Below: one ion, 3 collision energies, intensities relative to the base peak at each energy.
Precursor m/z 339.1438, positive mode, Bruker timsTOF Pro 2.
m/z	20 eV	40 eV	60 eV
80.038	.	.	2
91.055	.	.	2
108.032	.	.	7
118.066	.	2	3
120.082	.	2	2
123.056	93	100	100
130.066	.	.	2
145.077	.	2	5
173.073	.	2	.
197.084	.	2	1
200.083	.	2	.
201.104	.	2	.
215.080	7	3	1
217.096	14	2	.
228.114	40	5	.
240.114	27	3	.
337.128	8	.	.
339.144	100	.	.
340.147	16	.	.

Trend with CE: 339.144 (C16H18F3N4O+) dominant early, 123.056 (C6H7N2O+) dominant late.
Which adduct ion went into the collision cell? [M+H]+. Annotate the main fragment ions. 240.114 C14H14N3O+, 228.114 C13H14N3O+, 217.096 C10H12F3N2+, 123.056 C6H7N2O+. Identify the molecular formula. C16H17F3N4O. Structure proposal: CCc1cc(C(=O)Nc2cccc3c2CN(CC(F)(F)F)C3)[nH]n1.
